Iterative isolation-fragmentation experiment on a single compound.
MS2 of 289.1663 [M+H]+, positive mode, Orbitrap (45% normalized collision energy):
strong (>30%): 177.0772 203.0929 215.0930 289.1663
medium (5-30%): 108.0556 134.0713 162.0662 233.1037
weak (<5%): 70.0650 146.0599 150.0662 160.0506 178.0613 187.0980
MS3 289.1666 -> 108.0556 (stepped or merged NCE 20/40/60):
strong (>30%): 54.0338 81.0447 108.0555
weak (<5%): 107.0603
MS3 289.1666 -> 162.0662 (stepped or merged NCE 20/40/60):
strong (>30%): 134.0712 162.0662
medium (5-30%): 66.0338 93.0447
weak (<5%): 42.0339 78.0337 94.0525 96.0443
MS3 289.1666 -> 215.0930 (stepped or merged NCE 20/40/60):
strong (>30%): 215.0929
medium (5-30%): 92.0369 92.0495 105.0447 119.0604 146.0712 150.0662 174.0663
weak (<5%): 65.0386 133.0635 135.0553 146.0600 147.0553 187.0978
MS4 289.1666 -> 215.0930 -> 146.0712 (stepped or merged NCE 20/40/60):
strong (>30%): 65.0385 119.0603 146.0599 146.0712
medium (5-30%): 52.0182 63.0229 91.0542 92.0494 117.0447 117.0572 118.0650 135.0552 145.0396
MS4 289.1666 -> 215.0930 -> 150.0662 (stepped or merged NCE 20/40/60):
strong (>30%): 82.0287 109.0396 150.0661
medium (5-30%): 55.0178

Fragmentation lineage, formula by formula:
C15H21N4O2+ -(C7H13NO)-> C8H8N3O+
C15H21N4O2+ -(C4H10O)-> C11H11N4O+
Provide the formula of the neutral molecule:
C15H20N4O2
Resolved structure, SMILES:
Cc1nnc2ccc(C(=O)NC3CCOC(C)(C)C3)cn12
